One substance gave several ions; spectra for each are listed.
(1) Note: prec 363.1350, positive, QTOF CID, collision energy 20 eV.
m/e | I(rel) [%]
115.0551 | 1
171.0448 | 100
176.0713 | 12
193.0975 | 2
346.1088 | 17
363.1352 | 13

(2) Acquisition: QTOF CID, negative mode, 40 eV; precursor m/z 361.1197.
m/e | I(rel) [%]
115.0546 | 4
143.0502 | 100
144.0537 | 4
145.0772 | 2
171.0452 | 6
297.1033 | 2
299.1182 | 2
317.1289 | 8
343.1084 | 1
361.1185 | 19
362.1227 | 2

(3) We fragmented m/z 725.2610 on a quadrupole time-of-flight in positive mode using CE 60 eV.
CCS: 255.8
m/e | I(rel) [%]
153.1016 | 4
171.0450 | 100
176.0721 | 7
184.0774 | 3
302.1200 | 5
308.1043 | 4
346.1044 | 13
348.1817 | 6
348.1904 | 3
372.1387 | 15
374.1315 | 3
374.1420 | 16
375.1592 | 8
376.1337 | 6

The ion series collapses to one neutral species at 362.1277 from 363.1350 as [M+H]+; 362.1270 from 361.1197 as [M-H]-; 362.1269 from 725.2610 as [2M+H]+.
What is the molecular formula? C21H18N2O4. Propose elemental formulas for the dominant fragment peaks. from the [M+H]+ precursor, 346.1088 C21H16NO4+; 176.0713 C10H10NO2+; 171.0448 C11H7O2+. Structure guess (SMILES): O=C(NCc1cccc(N2CCOC2=O)c1)c1cc2ccccc2cc1O.
